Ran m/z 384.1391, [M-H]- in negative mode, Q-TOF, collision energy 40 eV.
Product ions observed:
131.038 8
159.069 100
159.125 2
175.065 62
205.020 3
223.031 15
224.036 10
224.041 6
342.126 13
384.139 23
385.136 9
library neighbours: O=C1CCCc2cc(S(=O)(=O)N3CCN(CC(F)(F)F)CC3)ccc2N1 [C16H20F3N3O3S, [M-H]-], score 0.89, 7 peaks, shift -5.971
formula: C20H23N3O3S
smiles: C1CC(Nc2ccccc2)CN1S(=O)(=O)c1ccc2c(c1)CCCC(=O)N2
